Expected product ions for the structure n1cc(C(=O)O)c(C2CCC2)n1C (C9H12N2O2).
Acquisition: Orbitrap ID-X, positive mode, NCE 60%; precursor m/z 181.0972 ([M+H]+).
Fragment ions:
41.0384	13
42.0337	62
55.0540	17
56.0492	24
67.0413	39
68.0492	76
80.0491	25
82.0648	36
83.0601	30
109.0758	100
135.0552	29
153.0658	57
